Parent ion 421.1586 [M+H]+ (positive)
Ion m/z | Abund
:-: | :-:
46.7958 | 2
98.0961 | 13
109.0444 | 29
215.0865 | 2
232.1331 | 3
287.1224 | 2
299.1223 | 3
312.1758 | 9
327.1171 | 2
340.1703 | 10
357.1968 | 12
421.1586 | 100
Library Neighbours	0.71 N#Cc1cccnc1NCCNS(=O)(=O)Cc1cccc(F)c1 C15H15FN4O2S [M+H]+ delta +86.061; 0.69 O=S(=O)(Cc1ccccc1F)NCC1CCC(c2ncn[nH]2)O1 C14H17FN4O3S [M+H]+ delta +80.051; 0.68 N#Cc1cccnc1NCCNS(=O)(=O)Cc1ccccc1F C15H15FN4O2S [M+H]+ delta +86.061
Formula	C21H25FN2O4S
Smiles	O=C(COc1ccccc1)N1CCC(CNS(=O)(=O)Cc2cccc(F)c2)CC1
Instrument	Orbitrap ID-X
Collision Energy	20% (normalized)
